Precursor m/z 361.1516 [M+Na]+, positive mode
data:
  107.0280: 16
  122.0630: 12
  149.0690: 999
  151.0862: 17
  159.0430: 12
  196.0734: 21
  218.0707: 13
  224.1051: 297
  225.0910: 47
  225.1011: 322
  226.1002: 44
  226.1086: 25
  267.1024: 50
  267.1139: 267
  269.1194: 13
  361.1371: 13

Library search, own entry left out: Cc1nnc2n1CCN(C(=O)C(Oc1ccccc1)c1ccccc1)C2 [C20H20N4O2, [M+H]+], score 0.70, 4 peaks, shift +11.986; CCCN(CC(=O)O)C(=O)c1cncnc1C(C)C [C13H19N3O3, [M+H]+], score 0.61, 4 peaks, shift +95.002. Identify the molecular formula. C20H22N2O3. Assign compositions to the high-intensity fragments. 225.1011 C14H13N2O+, 224.1051 C13H15NNaO+, 149.0690 C6H10N2NaO+. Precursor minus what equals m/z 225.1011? C6H9NaO2. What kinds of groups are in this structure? amide; benzene ring; piperidine. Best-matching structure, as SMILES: NC(=O)C1CCCN(C(=O)C(Oc2ccccc2)c2ccccc2)C1. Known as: 1-(2-phenoxy-2-phenylacetyl)piperidine-3-carboxamide. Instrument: Bruker timsTOF Pro 2. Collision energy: 40 eV. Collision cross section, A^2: 181.1.
